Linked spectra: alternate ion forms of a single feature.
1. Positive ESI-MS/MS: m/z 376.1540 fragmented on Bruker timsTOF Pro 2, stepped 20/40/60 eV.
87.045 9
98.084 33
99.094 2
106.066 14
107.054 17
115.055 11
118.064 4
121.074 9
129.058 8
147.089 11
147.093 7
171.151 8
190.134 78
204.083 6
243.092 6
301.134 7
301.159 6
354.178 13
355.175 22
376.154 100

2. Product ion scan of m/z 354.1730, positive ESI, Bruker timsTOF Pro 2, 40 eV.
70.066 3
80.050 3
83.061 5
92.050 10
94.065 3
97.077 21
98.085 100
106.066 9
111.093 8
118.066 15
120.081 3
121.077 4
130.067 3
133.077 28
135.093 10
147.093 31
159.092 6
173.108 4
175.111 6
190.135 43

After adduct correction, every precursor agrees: 353.1648 from 376.1540 as [M+Na]+, 353.1657 from 354.1730 as [M+H]+.
State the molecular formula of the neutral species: C19H20FN5O
Dominant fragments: from the [M+Na]+ precursor, 190.134 C11H16N3+, 121.074 C5H10N2Na+, 118.064 C8H8N+, 98.084 C5H10N2+
Best-matching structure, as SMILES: Fc1ccc(-c2noc(CN3CCN(Cc4ccccn4)CC3)n2)cc1
